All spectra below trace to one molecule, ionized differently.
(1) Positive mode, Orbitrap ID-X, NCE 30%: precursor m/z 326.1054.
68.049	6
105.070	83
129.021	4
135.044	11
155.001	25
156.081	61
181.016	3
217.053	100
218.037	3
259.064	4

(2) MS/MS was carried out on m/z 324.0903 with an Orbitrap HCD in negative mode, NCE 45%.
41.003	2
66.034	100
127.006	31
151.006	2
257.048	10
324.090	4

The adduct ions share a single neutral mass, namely 325.0981 from 326.1054 as [M+H]+; 325.0976 from 324.0903 as [M-H]-.
Q: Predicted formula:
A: C18H16ClN3O
Q: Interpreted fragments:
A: from the [M+H]+ precursor, 156.081 C11H10N+; 155.001 C6H4ClN2O+; 129.021 C5H6ClN2+; 105.070 C8H9+; 68.049 C4H6N+
Q: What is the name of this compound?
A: EiM08-39230
Q: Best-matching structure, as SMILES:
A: O=C(CC(c1ccccc1)n1cccc1)Nc1ccc(Cl)nc1
